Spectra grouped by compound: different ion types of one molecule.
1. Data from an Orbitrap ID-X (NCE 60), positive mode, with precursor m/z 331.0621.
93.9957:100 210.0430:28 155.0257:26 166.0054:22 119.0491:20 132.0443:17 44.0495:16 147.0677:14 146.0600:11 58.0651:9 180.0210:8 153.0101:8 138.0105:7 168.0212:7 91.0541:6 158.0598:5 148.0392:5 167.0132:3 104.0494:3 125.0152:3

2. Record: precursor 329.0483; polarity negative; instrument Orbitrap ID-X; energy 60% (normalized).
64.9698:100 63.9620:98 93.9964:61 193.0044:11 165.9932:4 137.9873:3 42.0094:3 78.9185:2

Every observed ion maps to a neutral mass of 330.0548 from 331.0621 as [M+H]+, 330.0556 from 329.0483 as [M-H]-.
Formula: C12H15ClN4O3S
Fragments: from the [M+H]+ precursor, 210.0430 C9H9ClN3O+, 93.9957 CH4NO2S+, 91.0541 C7H7+
Name: 2-[4-(2-chloro-4-methoxyphenyl)-1H-1,2,3-triazol-1-yl]-N-methylethane-1-sulfonamide
Smiles: CNS(=O)(=O)CCn1cc(-c2ccc(OC)cc2Cl)nn1
